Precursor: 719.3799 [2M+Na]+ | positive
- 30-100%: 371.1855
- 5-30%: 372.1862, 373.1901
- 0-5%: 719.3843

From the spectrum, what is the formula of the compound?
C21H24N4O
State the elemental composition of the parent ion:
C42H48N8NaO2+
Instrument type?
Bruker timsTOF Pro 2
CE:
20 eV
Collision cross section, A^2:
281.2
